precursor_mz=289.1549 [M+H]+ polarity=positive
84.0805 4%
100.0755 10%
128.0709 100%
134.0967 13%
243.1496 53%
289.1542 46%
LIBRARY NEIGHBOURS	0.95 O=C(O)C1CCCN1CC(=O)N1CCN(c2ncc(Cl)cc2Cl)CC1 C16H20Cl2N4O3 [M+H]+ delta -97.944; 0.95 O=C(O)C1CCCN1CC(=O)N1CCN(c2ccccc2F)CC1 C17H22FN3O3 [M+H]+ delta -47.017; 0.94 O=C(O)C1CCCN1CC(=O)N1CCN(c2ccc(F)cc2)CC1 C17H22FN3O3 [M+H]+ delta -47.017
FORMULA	C16H20N2O3
FRAGMENTS	243.1496 C15H19N2O+; 134.0967 C9H12N+; 128.0709 C6H10NO2+
SMILES	O=C(O)C1CCCN1CC(=O)N1CCc2ccccc2C1
INSTRUMENT	Bruker timsTOF Pro 2
COLLISION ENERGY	20 eV
CCS	170.8
